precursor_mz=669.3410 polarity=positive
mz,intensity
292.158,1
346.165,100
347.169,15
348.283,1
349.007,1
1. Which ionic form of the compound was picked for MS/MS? [2M+Na]+
2. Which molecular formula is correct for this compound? C15H22FN5O2
3. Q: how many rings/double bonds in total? 7
4. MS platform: Bruker timsTOF Pro 2
5. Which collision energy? 60 eV
6. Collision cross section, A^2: 228.0
